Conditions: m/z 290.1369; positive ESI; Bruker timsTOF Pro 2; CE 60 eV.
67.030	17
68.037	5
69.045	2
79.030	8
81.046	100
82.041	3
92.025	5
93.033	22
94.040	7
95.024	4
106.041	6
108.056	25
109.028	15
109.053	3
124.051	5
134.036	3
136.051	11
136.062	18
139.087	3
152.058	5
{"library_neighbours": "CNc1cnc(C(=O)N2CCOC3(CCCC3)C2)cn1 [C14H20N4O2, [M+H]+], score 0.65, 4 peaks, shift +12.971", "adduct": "[M+H]+", "neutral_mass": "289.1287", "candidate_formulas": "C9H16FN7O3 (-0.8 ppm), C11H19F4NO3 (-1.7 ppm), C12H15N7O2 (+3.1 ppm), C8H20FN3O7 (+3.8 ppm); 22 CHNOPSFCl formulas within 10 ppm", "formula": "C12H15N7O2", "fragments": "152.058 C5H6N5O+, 136.062 C5H6N5+, 81.046 C4H5N2+, 79.030 C4H3N2+, 67.030 C3H3N2+", "smiles": "Cn1nnc2c(=O)n(Cc3noc(C(C)(C)C)n3)cnc21"}
